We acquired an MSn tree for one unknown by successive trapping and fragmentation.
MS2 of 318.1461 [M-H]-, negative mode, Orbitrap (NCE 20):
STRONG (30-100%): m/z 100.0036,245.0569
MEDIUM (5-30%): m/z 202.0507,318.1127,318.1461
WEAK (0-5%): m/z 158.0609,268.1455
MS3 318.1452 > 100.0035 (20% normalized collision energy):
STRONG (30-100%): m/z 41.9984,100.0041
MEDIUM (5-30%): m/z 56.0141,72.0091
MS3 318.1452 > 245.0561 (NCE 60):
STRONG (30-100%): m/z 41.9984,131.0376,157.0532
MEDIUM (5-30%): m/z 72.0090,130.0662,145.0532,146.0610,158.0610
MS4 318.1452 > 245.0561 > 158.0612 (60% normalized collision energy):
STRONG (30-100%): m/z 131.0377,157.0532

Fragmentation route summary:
C16H20N3O4- -(C13H18N2O)-> C3H2NO3-
C16H20N3O4- -(C4H11N)-> C12H9N2O4- -(C2HNO3)-> C10H8NO-
FORMULA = C16H21N3O4
SMILES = CC(C)N(C)C(=O)NC(Cc1c[nH]c2ccc(O)cc12)C(=O)O
